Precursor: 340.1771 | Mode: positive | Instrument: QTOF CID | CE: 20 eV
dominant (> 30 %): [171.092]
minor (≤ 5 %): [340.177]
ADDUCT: [M+H]+
FORMULA: C18H21N5O2
FRAGMENTS: 171.092 C11H11N2+
SMILES: Cc1noc(C2COCCN2Cc2cn(-c3ccccc3)nc2C)n1
